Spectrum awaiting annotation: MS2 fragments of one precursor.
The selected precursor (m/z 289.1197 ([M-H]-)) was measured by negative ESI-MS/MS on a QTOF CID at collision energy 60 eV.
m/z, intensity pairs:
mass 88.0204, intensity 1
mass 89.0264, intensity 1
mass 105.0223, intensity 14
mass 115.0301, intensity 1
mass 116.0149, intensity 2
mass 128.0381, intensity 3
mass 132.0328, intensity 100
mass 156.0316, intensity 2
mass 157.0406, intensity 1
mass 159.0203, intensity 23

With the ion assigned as [M-H]-, the free molecule has mass 289.1197 + 1.0073 = 290.1270.
Tolerance 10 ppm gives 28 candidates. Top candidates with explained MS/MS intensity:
C15H18N2O4 +1.1 ppm, 100%
C11H22F3O3P +3.8 ppm, 88%
C13H23O5P -4.6 ppm, 87%
C13H15FN6O -7.4 ppm, 100%
Equal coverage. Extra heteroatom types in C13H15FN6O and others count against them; C15H18N2O4 stands (+1.1 ppm, RDBE 8).
My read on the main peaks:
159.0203 C8H3N2O2-, loss of C7H14O2
132.0328 C7H4N2O-, loss of C8H13O3
105.0223 C6H3NO-, loss of C9H14NO3
Substructures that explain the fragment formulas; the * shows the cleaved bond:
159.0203 *Oc1ccc(C#N)cc1NC(*)=O
132.0328 *Nc1cc(C#N)ccc1O*
The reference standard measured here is 4-[(5-cyano-2-methoxyphenyl)carbamoyl]-3,3-dimethylbutanoic acid, C15H18N2O4, COc1ccc(C#N)cc1NC(=O)CC(C)(C)CC(=O)O.
